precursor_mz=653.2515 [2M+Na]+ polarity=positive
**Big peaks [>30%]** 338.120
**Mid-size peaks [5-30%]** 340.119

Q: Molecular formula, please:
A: C15H22FNO3S
Q: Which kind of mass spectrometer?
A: Bruker timsTOF Pro 2
Q: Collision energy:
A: 20 eV
Q: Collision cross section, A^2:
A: 236.0
